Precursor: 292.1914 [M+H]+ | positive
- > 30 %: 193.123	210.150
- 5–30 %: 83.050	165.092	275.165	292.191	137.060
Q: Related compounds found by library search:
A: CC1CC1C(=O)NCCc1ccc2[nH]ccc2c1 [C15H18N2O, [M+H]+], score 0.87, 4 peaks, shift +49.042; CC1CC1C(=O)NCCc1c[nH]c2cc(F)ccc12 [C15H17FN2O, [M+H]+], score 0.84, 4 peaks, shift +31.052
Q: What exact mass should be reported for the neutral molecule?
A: 291.1834
Q: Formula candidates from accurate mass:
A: C17H25NO3 (+2.3 ppm), C11H26N5O2P (+5.9 ppm), C10H22FN7O2 (+7.6 ppm), C14H29NO3S (-9.2 ppm); 9 CHNOPSFCl formulas within 10 ppm
Q: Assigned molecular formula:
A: C17H25NO3
Q: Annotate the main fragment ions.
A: 210.150 C12H20NO2+, 193.123 C12H17O2+, 83.050 C5H7O+
Q: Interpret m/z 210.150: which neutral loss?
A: C5H6O
Q: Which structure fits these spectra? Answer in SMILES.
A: CCOc1ccc(CCNC(=O)C2CC2C)cc1OCC
Q: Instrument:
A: Bruker timsTOF Pro 2
Q: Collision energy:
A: 20 eV
Q: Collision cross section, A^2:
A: 170.0
